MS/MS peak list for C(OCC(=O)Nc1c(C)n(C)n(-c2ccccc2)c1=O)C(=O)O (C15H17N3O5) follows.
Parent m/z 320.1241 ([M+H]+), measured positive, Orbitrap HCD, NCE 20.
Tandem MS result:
mz = [320.1239, 302.1135, 274.1187, 244.1080, 216.1132, 204.1131, 202.0974];
I = [100, 15, 28, 28, 16, 12, 2];
label = ["C15H18N3O5+", "C15H16N3O4+", "C14H16N3O3+", "C13H14N3O2+", "C12H14N3O+", "C11H14N3O+", "C11H12N3O+"]
